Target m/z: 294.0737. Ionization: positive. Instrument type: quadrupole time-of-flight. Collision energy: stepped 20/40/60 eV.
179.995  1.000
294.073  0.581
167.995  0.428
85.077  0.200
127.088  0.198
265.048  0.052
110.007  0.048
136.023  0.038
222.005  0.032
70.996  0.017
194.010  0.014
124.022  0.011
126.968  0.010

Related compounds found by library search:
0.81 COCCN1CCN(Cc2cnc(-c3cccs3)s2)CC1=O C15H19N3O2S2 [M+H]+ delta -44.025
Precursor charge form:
[M+H]+
Which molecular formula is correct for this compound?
C13H15N3OS2
Major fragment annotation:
265.048 C12H13N2OS2+; 179.995 C8H6NS2+; 167.995 C7H6NS2+; 136.023 C7H6NS+; 127.088 C6H11N2O+; 110.007 C5H4NS+; 85.077 C4H9N2+
Can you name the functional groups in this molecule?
lactam; tertiary amine; thiophene; thiazole
What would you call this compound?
1-{[2-(thiophen-2-yl)-1,3-thiazol-5-yl]methyl}-1,4-diazepan-5-one
Structure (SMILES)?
O=C1CCN(Cc2cnc(-c3cccs3)s2)CCN1
